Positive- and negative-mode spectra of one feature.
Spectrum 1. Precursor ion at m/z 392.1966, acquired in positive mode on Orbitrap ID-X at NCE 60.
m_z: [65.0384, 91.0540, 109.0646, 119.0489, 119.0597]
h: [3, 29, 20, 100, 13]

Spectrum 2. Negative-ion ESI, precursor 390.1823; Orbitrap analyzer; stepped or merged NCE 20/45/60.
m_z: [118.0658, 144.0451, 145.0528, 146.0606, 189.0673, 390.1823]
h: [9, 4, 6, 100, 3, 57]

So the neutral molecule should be 391.1893 from 392.1966 as [M+H]+; 391.1896 from 390.1823 as [M-H]-.
formula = C23H25N3O3
fragments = from the [M-H]- precursor, 146.0606 C9H8NO-; 145.0528 C9H7NO-; 144.0451 C9H6NO-; 118.0658 C8H8N-
smiles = Cc1ccc(C(=O)N2CCC(NC(=O)Cc3ccc4c(c3)NC(=O)C4)CC2)cc1
